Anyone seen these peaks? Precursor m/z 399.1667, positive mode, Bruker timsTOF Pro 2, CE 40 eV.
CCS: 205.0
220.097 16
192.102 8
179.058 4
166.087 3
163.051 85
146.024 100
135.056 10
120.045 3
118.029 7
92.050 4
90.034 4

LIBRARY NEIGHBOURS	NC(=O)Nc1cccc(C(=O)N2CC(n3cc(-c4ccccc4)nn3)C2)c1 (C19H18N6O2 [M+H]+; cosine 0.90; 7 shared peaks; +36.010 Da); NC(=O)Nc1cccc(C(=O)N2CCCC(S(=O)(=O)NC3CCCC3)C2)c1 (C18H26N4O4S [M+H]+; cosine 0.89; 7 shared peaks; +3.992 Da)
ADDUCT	[M+H]+
FORMULA	C20H22N4O5
PRECURSOR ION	C20H23N4O5+
FRAGMENTS	220.097 C12H14NO3+; 192.102 C11H14NO2+; 163.051 C8H7N2O2+; 146.024 C8H4NO2+; 135.056 C7H7N2O+
GROUPS	amide, lactam, methoxy, urea, benzene ring
NAME	3-(carbamoylamino)-N-[1-(3,5-dimethoxyphenyl)-2-oxopyrrolidin-3-yl]benzamide
SMILES	COc1cc(OC)cc(N2CCC(NC(=O)c3cccc(NC(N)=O)c3)C2=O)c1
